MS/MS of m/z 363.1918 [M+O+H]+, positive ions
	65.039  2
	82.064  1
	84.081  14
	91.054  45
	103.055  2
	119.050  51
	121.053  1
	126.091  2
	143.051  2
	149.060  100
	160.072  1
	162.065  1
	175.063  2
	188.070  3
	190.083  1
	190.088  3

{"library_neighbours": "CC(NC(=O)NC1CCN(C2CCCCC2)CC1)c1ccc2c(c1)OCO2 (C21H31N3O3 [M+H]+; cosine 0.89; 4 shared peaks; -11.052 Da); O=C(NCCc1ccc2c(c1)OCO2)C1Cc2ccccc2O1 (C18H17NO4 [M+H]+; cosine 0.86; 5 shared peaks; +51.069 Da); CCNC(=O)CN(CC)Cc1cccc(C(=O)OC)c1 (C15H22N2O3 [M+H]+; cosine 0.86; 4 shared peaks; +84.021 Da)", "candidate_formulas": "C19H26N2O4 (+1.0 ppm), C16H30ClF3O2 (+2.8 ppm), C19H29ClF2O (+6.1 ppm), C11H27FN4O7 (+9.3 ppm); 38 CHNOPSFCl formulas within 10 ppm", "formula": "C19H26N2O4", "smiles": "c1c(C(C)C(=O)N2CCC(N3CCC(O)C3)CC2)ccc2c1OCO2", "name": "2-(1,3-dioxaindan-5-yl)-1-[4-(3-hydroxypyrrolidin-1-yl)piperidin-1-yl]propan-1-one", "instrument": "Bruker timsTOF Pro 2", "collision_energy": "60 eV", "ccs": "180.5"}
